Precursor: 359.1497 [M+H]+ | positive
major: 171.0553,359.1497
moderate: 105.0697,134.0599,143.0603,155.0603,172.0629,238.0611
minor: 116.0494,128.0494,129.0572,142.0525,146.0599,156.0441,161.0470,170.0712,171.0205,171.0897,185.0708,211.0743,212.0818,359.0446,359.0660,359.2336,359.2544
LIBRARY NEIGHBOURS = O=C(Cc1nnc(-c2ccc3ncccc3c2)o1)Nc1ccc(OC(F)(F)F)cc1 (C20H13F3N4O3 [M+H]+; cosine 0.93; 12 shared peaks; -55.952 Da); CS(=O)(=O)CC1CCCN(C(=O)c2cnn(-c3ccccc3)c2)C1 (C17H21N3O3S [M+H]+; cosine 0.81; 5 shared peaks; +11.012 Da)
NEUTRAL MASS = 358.1430
CANDIDATE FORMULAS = C11H16F2N10O2 (-0.4 ppm), C11H24F2N6OS2 (+0.9 ppm), C21H18N4O2 (-1.5 ppm), C15H29Cl2FN2S (+3.3 ppm); 40 CHNOPSFCl formulas within 5 ppm
FORMULA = C21H18N4O2
PRECURSOR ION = C21H19N4O2+
SMILES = c1ccc2cc(-c3nnc(CC(=O)NCCc4ccccc4)o3)ccc2n1
INSTRUMENT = Orbitrap ID-X
COLLISION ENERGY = NCE 20/45/60 merged
